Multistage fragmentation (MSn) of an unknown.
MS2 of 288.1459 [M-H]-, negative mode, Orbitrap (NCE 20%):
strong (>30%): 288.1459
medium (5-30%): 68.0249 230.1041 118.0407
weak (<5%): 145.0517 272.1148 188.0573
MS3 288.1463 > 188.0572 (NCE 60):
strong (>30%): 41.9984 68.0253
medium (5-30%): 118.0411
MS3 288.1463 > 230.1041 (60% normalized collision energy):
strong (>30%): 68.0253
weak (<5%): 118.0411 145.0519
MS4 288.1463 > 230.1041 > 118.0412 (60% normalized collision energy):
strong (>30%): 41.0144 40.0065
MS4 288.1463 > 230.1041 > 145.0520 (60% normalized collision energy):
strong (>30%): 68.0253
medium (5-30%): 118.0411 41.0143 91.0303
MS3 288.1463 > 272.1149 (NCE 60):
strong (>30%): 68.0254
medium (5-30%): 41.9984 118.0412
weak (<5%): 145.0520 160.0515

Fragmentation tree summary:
C14H18N5O2- -(C6H12O)-> C8H6N5O-
C14H18N5O2- -(C3H6O)-> C11H12N5O- -(C4H7NO)-> C7H5N4-
C14H18N5O2- -(CH4)-> C13H14N5O2-
FORMULA	C14H19N5O2
SMILES	CC(C)(O)C(C)(C)NC(=O)c1ccc(-n2cncn2)nc1
NAME	N-(3-hydroxy-2,3-dimethylbutan-2-yl)-6-(1H-1,2,4-triazol-1-yl)pyridine-3-carboxamide
